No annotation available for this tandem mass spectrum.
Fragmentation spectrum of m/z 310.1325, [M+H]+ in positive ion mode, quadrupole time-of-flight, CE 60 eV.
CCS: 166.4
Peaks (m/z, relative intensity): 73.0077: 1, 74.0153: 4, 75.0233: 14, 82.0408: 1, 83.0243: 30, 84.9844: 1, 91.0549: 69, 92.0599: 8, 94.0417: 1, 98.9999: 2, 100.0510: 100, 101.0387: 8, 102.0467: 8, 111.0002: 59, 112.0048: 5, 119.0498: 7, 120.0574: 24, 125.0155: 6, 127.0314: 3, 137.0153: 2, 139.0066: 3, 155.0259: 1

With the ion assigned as [M+H]+, the free molecule has mass 310.1325 - 1.0073 = 309.1252.
Of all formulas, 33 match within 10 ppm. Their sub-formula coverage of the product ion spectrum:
C15H20ClN3O2 +2.6 ppm, 100%
C14H20N3O3P +3.2 ppm, 100%
C13H16FN5O3 +4.9 ppm, 100%
C18H16FN3O -8.1 ppm, 100%
Coverage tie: C15H20ClN3O2 and C14H20N3O3P. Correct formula C15H20ClN3O2, mass error +2.6 ppm, RDBE 7.
Here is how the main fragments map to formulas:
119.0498 C8H7O+, loss of C7H14ClN3O
111.0002 C6H4Cl+, loss of C9H17N3O2
101.0387 C8H5+, loss of C7H16ClN3O2
100.0510 C3H6N3O+, loss of C12H15ClO
91.0549 C7H7+, loss of C8H14ClN3O2
83.0243 C3H3N2O+, loss of C12H18ClNO
75.0233 C6H3+, loss of C9H18ClN3O2
Substructure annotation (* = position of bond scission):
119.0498 *CCOc1cccc(*)c1
111.0002 *c1cccc(Cl)c1
100.0510 *n1nc(C)n(*)c1=O
75.0233 *c1cccc(*)c1
The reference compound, Cc1nn(C(C)(C)C)c(=O)n1CCOc1cccc(Cl)c1, has the formula C15H20ClN3O2.
